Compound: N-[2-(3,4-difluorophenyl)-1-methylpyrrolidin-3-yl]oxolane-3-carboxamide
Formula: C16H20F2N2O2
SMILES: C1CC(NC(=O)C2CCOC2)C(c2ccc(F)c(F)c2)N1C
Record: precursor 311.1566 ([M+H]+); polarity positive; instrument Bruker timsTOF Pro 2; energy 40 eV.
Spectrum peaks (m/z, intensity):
Major [> 30 %]:
196.0937 [C11H12F2N+]
Moderate [5–30 %]:
194.0775 [C11H10F2N+] / 170.0783 [C9H10F2N+] / 153.0511 [C9H7F2+] / 165.0519 [C10H7F2+] / 127.0354 [C7H5F2+] / 182.0780 [C10H10F2N+] / 156.0622 [C8H8F2N+] / 181.0702 [C10H9F2N+] / 167.0659 [C10H9F2+]
Minor [≤ 5 %]:
99.0444 [C5H7O2+] / 311.1561 [C16H21F2N2O2+] / 154.0495 / 133.0451 [C9H6F+] / 213.1195 [C11H15F2N2+] / 280.1151 [C15H16F2NO2+] / 71.0493 [C4H7O+] / 145.0464 / 141.0151 / 168.0627 [C9H8F2N+]
Ion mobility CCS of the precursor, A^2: 171.8
